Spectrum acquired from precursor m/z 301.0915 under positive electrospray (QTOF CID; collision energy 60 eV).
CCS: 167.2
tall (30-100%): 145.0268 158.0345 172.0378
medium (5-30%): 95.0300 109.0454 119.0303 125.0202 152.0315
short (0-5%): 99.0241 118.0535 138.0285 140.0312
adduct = [M+H]+
formula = C12H11F3N4O2
smiles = CCC(C(=O)O)n1nnc(-c2cccc(C(F)(F)F)c2)n1
